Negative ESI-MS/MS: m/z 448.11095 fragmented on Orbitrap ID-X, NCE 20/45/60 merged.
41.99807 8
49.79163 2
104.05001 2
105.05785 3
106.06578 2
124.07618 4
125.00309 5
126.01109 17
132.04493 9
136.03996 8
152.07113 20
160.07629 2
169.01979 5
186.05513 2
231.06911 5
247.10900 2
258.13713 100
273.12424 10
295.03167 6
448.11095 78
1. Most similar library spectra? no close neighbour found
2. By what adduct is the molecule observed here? [M-H]-
3. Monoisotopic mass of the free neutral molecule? 449.1176
4. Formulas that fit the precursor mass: C19H18ClF2N7O2 (+0.8 ppm), C21H24ClN3O4S (+1.4 ppm), C26H21ClFNO3 (-2.6 ppm), C11H22ClF6N7OS (-3.8 ppm); 141 CHNOPSFCl formulas within 5 ppm
5. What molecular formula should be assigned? C21H24ClN3O4S
6. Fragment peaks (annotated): 152.07113 C8H10NO2-; 132.04493 C8H6NO-; 126.01109 C6H5ClN-
7. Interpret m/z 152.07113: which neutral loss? C13H13ClN2O2S
8. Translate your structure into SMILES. CCC1CC(C(=O)Nc2ccc(C)c(S(=O)(=O)Nc3ccc(Cl)cc3)c2)CC(=O)N1
